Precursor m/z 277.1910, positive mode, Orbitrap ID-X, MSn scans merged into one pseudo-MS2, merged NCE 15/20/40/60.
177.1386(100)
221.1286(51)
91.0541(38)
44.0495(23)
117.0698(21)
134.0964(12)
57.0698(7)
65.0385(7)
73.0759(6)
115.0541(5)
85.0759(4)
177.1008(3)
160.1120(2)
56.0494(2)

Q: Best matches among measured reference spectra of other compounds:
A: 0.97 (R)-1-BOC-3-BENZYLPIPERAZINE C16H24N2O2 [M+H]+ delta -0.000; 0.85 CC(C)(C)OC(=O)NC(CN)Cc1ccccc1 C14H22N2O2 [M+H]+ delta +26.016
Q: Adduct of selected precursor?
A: [M+H]+
Q: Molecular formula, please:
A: C16H24N2O2
Q: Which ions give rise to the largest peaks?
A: 221.1286 C12H17N2O2+, 177.1386 C11H17N2+, 134.0964 C9H12N+, 117.0698 C9H9+, 91.0541 C7H7+, 65.0385 C5H5+, 57.0698 C4H9+, 44.0495 C2H6N+
Q: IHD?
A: 6
Q: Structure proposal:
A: CC(C)(C)OC(=O)N1CCNCC1Cc1ccccc1
Q: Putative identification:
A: (S)-1-Boc-2-benzylpiperazine
